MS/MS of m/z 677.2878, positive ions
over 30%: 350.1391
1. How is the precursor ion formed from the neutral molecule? [2M+Na]+
2. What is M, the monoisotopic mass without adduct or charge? 327.1495
3. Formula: C17H18FN5O
4. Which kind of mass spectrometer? Bruker timsTOF Pro 2
5. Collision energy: 40 eV
6. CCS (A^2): 247.4
